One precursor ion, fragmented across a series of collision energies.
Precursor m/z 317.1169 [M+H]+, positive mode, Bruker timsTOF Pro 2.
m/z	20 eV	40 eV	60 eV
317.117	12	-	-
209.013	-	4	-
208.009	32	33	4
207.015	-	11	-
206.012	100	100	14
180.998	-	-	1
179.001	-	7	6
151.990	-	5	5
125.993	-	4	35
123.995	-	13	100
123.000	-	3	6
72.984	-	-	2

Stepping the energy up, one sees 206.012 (C9H5ClN3O+) lose its lead to 123.995 (C6H3ClN+).
Q: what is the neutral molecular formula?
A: C16H17ClN4O
Q: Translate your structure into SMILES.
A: O=C(c1cc(Cl)ccc1-n1cncn1)N1CC2CCCC2C1
Q: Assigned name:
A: 1-{2-[(3aR,6aS)-octahydrocyclopenta[c]pyrrole-2-carbonyl]-4-chlorophenyl}-1H-1,2,4-triazole
